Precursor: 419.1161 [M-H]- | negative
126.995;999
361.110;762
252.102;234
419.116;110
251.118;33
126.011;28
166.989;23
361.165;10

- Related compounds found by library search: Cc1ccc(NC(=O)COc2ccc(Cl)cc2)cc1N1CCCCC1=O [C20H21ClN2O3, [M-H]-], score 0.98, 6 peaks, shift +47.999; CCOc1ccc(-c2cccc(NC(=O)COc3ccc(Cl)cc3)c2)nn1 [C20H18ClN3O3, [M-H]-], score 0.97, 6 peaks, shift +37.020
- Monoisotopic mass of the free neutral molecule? 420.1241
- Which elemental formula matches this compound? C24H21ClN2O3
- Assign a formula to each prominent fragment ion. 361.110 C22H18ClN2O-, 252.102 C16H14NO2-, 251.118 C16H15N2O-, 126.995 C6H4ClO-
- Which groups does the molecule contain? amide, benzene ring, aryl chloride
- Annotated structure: O=C(COc1ccc(Cl)cc1)Nc1ccc2c(c1)N(C(=O)c1ccccc1)CCC2
- MS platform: Orbitrap ID-X
- CE: NCE 30%
